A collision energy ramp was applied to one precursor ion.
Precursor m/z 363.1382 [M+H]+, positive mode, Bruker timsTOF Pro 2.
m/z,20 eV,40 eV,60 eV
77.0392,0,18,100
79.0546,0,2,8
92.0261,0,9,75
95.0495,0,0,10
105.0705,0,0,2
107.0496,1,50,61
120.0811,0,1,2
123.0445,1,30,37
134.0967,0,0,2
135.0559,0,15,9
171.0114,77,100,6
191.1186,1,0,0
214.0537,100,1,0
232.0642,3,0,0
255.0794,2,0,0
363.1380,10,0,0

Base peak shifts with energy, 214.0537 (C9H12NO3S+) first, then 77.0392 (C6H5+) at the top of the ramp.
Give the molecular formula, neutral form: C18H22N2O4S
SMILES: COc1ccc(S(=O)(=O)N(C)CC(=O)Nc2c(C)cccc2C)cc1
